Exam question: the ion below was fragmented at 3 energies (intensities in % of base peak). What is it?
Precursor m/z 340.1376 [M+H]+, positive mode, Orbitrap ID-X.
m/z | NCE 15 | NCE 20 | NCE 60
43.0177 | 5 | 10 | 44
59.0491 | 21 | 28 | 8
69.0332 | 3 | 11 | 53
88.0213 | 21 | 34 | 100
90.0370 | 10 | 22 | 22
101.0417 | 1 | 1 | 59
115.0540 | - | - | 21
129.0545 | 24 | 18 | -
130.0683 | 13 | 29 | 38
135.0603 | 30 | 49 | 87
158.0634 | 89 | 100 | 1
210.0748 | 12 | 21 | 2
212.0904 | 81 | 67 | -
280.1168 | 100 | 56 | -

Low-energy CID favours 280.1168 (C15H19FNOS+), whereas high-energy CID favours 88.0213 (C3H6NS+).
Formula	C17H22FNO3S
Smiles	C1CN(C(=O)C(C)(C)OC(C)=O)CCSC1c1ccccc1F
